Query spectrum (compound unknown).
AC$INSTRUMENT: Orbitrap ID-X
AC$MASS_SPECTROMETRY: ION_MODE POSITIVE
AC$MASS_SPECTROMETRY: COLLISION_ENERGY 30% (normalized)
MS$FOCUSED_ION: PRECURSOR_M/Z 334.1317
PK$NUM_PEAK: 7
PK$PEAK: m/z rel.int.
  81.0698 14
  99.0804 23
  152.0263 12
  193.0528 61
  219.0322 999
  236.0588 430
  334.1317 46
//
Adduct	[M+H]+
Formula	C17H20ClN3O2
Smiles	N(C(=O)c1cnn(-c2ccccc2Cl)c1C)C1(C)CCOCC1
